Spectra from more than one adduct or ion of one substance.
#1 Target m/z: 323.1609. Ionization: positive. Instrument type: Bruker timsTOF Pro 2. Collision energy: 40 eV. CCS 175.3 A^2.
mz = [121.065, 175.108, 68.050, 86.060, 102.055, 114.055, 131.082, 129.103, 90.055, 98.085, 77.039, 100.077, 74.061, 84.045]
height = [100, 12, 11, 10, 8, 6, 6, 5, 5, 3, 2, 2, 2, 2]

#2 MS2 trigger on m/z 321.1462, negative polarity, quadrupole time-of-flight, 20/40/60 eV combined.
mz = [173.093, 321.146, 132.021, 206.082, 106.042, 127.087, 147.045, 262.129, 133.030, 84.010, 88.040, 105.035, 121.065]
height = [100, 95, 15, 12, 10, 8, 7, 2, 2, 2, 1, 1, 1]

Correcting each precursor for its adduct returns 322.1536 from 323.1609 as [M+H]+; 322.1535 from 321.1462 as [M-H]-.
{"formula": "C16H22N2O5", "fragments": "from the [M-H]- precursor, 206.082 C11H12NO3-; 173.093 C7H13N2O3-; 132.021 C8H4O2-; 127.087 C6H11N2O-; 106.042 C7H6O-", "smiles": "c1(CC(=O)N2CC(O)C(N(C)CC(=O)O)C2)ccc(OC)cc1"}
